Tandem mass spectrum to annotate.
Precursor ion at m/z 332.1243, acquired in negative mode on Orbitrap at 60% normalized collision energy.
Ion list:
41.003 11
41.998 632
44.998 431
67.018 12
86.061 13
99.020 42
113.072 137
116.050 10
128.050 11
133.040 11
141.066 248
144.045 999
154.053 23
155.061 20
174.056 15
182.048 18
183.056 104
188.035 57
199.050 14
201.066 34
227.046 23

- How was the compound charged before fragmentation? [M+HCOO]-
- Mass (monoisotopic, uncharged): 287.1270
- Do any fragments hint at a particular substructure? 41.998 = cyanate
- What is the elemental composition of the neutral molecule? C15H17N3O3
- Index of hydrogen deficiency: 9
- Functional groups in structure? amide; pyridine; furan
- In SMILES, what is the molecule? CC(C)NC(=O)CNC(=O)c1ccnc(-c2ccco2)c1
